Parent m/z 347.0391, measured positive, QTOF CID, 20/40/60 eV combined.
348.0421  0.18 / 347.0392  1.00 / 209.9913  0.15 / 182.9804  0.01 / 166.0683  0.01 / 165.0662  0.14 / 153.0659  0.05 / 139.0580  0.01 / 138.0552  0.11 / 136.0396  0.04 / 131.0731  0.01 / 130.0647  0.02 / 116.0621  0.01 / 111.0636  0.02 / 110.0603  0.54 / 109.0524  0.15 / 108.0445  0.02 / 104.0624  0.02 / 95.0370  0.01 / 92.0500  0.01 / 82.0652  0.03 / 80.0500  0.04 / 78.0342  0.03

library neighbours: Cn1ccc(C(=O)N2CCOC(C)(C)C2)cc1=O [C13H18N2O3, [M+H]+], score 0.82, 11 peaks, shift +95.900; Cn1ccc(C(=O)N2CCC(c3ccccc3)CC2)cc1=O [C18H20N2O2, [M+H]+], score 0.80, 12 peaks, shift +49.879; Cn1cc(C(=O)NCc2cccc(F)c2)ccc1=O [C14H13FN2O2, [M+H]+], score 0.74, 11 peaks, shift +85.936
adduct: [M+H]+
formula: C16H15BrN2O2
fragments: 209.9913 C9H9BrN+, 165.0662 C8H9N2O2+, 138.0552 C7H8NO2+, 110.0603 C6H8NO+, 109.0524 C6H7NO+
groups: amide; benzene ring; pyridine; aryl bromide
smiles: c1c(C(=O)N2CCc3cc(Br)ccc3C2)ccn(C)c1=O
